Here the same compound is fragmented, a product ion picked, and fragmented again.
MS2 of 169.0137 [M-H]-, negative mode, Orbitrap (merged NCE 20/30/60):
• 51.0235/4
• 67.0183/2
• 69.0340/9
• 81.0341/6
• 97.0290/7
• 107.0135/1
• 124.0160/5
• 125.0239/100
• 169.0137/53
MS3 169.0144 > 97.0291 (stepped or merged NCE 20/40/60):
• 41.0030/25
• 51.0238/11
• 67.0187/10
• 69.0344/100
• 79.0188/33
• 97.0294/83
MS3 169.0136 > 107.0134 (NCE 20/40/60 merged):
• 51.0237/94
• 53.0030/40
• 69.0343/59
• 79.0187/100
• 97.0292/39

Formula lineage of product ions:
C7H5O5- -(C2O3)-> C5H5O2-
C7H5O5- -(CH2O3)-> C6H3O2-
Chemical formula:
C7H6O5
Class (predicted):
Benzoic acids and derivatives
Putative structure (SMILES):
O=C(O)c1cc(O)c(O)c(O)c1
Identified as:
Gallic acid
Detected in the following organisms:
Vitis vinifera, Camellia sinensis, Terminalia chebula, among others
